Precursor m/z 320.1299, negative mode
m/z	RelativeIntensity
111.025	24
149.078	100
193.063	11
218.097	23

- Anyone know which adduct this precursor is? [M-H]-
- Formula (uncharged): C17H20FNO4
- Which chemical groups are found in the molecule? carboxylic acid, amide, benzene ring, morpholine, aryl fluoride
- Annotated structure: O=C(O)CC1CN(C(=O)C2(c3ccc(F)cc3)CCC2)CCO1
- Instrument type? Bruker timsTOF Pro 2
- Which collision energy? 40 eV
- Collision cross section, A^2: 182.8
